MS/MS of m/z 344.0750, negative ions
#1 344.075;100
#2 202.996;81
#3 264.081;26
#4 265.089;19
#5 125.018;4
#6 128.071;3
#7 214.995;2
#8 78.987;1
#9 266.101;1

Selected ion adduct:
[M-H]-
Theoretical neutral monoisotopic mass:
345.0817
Possible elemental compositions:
C11H19ClF2N3O3P (+0.6 ppm), C13H19N3O4S2 (+1.7 ppm), C11H24NO5PS2 (-3.1 ppm), C13H16FN3O5S (+8.1 ppm), C15H13FN5O2P (+9.2 ppm); 89 CHNOPSFCl formulas within 10 ppm
Elemental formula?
C13H19N3O4S2
Connectivity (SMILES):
CCOC1CC1C(=O)N1CCc2nc(NS(C)(=O)=O)sc2C1
Instrument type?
Bruker timsTOF Pro 2
Collision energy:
20 eV
CCS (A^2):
182.2
